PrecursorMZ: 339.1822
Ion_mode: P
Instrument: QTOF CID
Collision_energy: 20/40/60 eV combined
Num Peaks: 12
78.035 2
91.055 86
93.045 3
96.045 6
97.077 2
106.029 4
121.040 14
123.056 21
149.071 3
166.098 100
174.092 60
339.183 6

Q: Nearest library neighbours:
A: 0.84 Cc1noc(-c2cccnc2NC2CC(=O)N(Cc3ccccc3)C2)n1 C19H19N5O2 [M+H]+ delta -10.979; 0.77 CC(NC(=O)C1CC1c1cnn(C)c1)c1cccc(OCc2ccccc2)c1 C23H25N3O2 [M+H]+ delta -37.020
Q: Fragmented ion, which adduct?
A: [M+H]+
Q: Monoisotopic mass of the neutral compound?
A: 338.1743
Q: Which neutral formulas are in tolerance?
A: C10H24FN8O2P (+1.6 ppm), C19H22N4O2 (+1.9 ppm), C18H27ClN2O2 (-3.5 ppm), C14H20F2N8 (-8.8 ppm); 39 CHNOPSFCl formulas within 10 ppm
Q: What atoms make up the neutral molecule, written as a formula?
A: C19H22N4O2
Q: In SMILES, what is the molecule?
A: CN(C)C(=O)c1ccc(NC2CC(=O)N(Cc3ccccc3)C2)nc1
